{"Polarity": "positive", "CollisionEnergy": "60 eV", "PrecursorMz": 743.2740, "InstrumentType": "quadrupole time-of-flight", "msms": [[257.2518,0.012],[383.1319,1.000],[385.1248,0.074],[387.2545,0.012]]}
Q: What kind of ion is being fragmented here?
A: [2M+Na]+
Q: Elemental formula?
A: C18H21FN4OS
